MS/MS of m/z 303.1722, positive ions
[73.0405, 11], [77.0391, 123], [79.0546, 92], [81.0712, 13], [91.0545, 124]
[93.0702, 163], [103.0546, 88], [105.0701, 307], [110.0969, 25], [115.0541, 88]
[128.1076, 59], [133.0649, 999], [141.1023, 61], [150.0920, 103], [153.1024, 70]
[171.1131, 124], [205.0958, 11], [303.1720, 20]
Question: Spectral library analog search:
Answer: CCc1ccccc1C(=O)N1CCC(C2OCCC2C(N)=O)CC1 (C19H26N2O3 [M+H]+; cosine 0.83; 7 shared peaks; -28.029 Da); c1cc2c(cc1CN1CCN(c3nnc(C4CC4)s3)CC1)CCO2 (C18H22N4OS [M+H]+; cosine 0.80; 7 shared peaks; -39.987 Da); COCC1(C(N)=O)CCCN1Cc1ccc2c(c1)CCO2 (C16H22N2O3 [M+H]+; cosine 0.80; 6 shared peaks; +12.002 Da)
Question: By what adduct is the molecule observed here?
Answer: [M+H]+
Question: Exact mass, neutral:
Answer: 302.1630
Question: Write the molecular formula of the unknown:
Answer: C17H22N2O3
Question: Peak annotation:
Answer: 133.0649 C9H9O+, 105.0701 C8H9+, 93.0702 C7H9+
Question: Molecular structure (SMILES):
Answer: C(CNC(=O)NC1c2ccccc2CC1O)C1=CCOCC1
Question: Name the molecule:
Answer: 1-[2-(3,6-dihydro-2H-pyran-4-yl)ethyl]-3-(2-hydroxy-2,3-dihydro-1H-inden-1-yl)urea
Question: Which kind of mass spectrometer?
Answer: Bruker timsTOF Pro 2
Question: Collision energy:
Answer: 20/40/60 eV combined
Question: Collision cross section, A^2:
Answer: 235.0
